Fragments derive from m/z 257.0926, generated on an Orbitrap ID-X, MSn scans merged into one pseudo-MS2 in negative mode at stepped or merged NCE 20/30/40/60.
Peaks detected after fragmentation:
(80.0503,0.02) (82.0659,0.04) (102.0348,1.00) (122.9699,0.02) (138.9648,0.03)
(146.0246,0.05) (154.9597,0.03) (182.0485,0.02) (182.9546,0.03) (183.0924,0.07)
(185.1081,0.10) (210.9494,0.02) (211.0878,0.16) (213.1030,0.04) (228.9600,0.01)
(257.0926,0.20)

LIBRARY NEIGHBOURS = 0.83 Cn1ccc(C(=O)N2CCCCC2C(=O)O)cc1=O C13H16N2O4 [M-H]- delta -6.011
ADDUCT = [M-H]-
NEUTRAL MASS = 258.1004
CANDIDATE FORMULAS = C11H18ClF3O (+0.2 ppm), C8H15N6O2P (+1.8 ppm), C14H14N2O3 (-2.2 ppm), C7H11FN8O2 (+3.8 ppm); 11 CHNOPSFCl formulas within 5 ppm
FORMULA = C14H14N2O3
FRAGMENTS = 213.1030 C13H13N2O-, 211.0878 C13H11N2O-, 185.1081 C12H13N2-, 183.0924 C12H11N2-, 146.0246 C8H4NO2-, 102.0348 C7H4N-, 82.0659 C5H8N-
NEUTRAL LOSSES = CO2 (carbon dioxide) to 213.1030; CH2O2 (formic acid (or H2O + CO)) to 211.0878
SMILES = N#Cc1ccc(C(=O)N2CCCCC2C(=O)O)cc1
